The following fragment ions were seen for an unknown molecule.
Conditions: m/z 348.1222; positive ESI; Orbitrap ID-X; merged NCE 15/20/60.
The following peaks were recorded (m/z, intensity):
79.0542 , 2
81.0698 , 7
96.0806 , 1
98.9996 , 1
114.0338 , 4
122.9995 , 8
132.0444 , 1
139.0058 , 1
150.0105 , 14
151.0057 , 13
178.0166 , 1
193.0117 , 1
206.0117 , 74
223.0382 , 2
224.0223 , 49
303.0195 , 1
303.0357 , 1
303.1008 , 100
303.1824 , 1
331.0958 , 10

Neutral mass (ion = [M+H]+): 348.1222 - 1.0073 = 347.1149 Da.
Mass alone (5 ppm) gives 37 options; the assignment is C16H18ClN5O2, error +0.1 ppm, RDBE 10.
Top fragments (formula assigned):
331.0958 C16H16ClN4O2+, loss of ammonia (H3N)
303.1008 C15H16ClN4O+, loss of formamide (or NH3 + CO) (CH3NO)
206.0117 C9H5ClN3O+, loss of C7H14N2O
114.0338 C8H4N+, loss of C8H15ClN4O2
81.0698 C6H9+, loss of C10H10ClN5O2
Which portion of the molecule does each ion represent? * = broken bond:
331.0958 *C(=O)C1(NC(=O)c2cnn(-c3ccc(Cl)cc3)n2)CCCCC1
303.1008 *C1(NC(=O)c2cnn(-c3ccc(Cl)cc3)n2)CCCCC1
206.0117 *C(=O)c1cnn(-c2ccc(Cl)cc2)n1
81.0698 *C1(*)CCCCC1
So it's NC(=O)C1(NC(=O)c2cnn(-c3ccc(Cl)cc3)n2)CCCCC1, which fits C16H18ClN5O2.
